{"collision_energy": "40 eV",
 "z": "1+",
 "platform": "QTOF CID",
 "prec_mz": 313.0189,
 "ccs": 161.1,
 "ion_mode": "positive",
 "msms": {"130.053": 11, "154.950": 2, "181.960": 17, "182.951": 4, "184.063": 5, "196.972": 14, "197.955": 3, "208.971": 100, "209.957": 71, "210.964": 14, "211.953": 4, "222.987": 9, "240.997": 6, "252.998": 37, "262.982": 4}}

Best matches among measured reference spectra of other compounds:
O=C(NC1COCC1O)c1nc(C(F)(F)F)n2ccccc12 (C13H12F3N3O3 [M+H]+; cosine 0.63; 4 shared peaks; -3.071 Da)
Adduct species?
[M+H]+
Give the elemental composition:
C12H13BrN2O3
Note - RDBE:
7
Structure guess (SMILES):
COCC(=O)Nc1cc(Br)ccc1C1=NCCO1
